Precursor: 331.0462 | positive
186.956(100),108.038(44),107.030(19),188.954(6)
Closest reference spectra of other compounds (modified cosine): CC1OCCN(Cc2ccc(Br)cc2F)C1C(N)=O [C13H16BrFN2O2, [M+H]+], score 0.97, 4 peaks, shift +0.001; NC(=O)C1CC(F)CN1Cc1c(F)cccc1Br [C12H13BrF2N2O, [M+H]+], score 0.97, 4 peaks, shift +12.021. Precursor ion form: [M+H]+. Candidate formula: C13H16BrFN2O2. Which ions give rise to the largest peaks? 186.956 C7H5BrF+, 108.038 C7H5F+, 107.030 C7H4F+. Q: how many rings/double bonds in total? 6. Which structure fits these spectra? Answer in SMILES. CC1OCCN(Cc2cc(F)ccc2Br)C1C(N)=O. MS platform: Bruker timsTOF Pro 2. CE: 60 eV. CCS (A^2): 159.3.
